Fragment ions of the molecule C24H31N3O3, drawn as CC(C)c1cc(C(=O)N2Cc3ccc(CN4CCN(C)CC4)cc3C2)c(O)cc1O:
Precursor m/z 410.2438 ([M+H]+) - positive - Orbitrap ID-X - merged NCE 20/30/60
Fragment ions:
- abundant, 30-100%: 132.081 179.071 232.181
- less abundant, 5-30%: 99.091 117.057 310.145 410.245
- low abundance, 0-5%: 56.049 70.065 101.107 130.065
